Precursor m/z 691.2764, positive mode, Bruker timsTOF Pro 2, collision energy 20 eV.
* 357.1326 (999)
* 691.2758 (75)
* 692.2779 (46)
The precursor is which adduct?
[2M+Na]+
Elemental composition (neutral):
C19H18N4O2
